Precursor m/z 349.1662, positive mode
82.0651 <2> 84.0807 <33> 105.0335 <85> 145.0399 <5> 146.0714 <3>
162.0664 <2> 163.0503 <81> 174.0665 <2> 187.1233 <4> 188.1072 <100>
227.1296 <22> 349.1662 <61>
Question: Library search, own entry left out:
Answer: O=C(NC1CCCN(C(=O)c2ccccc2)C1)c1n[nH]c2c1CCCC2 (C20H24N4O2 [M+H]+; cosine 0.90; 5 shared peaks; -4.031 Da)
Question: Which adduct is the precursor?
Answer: [M+H]+
Question: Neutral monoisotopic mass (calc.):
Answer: 348.1586
Question: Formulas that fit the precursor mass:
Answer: C20H20N4O2 (+0.9 ppm), C13H20N10S (-1.1 ppm), C13H26F2O8 (-1.9 ppm); 32 CHNOPSFCl formulas within 5 ppm
Question: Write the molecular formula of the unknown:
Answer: C20H20N4O2
Question: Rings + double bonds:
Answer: 13
Question: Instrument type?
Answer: Orbitrap ID-X
Question: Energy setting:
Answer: 20% (normalized)
